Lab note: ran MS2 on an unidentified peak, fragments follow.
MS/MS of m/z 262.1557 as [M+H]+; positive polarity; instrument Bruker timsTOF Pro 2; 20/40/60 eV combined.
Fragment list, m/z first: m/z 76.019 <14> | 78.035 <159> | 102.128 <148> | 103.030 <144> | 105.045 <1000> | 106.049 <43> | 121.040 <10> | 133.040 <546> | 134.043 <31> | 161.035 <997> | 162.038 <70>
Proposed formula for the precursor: C14H20N3O2+
The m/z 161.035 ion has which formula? C8H5N2O2+
Determine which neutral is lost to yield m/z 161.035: C6H15N
Suggest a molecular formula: C14H19N3O2
IHD? 7
Structure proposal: CC(C)N(C(=O)Cn1cc(C#N)ccc1=O)C(C)C
